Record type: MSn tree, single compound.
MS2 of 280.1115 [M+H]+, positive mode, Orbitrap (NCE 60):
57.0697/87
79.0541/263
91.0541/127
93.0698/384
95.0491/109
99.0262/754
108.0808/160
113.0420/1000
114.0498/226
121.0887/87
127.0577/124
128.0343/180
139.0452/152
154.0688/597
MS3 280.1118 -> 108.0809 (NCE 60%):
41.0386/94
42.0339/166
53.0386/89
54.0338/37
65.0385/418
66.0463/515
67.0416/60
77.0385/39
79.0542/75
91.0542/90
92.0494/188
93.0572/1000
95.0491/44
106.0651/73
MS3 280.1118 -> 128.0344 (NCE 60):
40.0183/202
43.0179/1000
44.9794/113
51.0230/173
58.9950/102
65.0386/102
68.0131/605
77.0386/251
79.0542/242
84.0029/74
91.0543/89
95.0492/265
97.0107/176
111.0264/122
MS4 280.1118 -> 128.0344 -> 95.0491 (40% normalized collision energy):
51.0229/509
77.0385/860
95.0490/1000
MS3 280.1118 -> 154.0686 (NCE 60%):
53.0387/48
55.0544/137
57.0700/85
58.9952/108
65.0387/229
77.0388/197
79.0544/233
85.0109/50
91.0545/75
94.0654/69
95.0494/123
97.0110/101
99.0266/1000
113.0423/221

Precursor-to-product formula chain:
C13H18N3O2S+ -(C5H6N2O2)-> C8H12NS+
Q: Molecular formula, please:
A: C13H17N3O2S
Q: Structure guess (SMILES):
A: Cc1ocnc1C(=O)NCc1nc(C(C)(C)C)cs1
